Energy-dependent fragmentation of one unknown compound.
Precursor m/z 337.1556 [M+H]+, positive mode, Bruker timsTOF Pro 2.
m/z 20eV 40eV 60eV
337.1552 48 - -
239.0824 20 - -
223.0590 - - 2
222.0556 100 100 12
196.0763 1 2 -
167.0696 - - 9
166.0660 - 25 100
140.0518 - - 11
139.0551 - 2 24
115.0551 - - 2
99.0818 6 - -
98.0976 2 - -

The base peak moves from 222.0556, C14H8NO2+, at the lowest energy to 166.0660, C12H8N+, at the highest.
Fragments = 239.0824 C14H11N2O2+; 222.0556 C14H8NO2+; 166.0660 C12H8N+
Formula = C20H20N2O3
Smiles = CC1(CNC(=O)c2ccc3nc(-c4ccccc4)oc3c2)CCCO1
Name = N-[(2-methyloxolan-2-yl)methyl]-2-phenyl-1,3-benzoxazole-6-carboxamide
